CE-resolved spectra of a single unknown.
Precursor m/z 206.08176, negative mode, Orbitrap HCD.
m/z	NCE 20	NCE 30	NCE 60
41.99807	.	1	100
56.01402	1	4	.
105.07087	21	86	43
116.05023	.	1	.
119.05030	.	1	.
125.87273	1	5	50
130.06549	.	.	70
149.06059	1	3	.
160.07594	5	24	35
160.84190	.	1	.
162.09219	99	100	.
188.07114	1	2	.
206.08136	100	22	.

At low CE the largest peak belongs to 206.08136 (C11H12NO3-); by high CE, 41.99807 (CNO-) is largest.
adduct: [M-H]-
formula: C11H13NO3
smiles: Cc1ccc(C(=O)NCC(=O)O)cc1C
name: 3,4-Dimethylhippuric acid
